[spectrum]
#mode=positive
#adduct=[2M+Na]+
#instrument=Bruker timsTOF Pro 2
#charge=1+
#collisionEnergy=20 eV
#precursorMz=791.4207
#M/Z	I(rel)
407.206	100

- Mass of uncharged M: 384.2161
- Formula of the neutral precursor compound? C21H28N4O3
- Which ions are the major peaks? 407.206 C21H28N4NaO3+
